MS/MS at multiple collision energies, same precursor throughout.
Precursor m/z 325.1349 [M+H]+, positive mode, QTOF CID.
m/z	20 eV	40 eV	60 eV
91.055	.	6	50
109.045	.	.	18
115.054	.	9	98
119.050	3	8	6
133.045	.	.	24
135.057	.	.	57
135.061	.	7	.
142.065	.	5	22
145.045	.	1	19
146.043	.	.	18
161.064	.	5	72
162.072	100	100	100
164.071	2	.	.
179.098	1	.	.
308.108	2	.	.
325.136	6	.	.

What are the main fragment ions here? 162.072 C10H9FN+, 161.064 C10H8FN+, 145.045 C10H6F+, 142.065 C10H8N+, 133.045 C9H6F+, 115.054 C9H7+, 109.045 C7H6F+, 91.055 C7H7+. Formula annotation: C19H17FN2O2. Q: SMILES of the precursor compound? O=C(NCCc1c[nH]c2cc(F)ccc12)C1COc2ccccc21.
